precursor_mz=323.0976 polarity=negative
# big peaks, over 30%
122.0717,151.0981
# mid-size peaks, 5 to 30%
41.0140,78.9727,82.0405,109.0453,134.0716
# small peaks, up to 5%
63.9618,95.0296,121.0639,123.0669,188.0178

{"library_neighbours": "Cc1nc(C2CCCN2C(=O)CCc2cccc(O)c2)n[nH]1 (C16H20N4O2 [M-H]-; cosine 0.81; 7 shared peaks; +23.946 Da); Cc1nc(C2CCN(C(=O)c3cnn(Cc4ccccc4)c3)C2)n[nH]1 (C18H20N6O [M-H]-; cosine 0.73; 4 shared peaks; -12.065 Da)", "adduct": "[M-H]-", "formula": "C14H17FN4O2S", "smiles": "Cc1nc(C2CCCN2S(=O)(=O)Cc2cccc(F)c2)n[nH]1", "name": "3-{1-[(3-FLUOROPHENYL)METHANESULFONYL]PYRROLIDIN-2-YL}-5-METHYL-4H-1,2,4-TRIAZOLE", "instrument": "Orbitrap ID-X", "collision_energy": "60% (normalized)"}
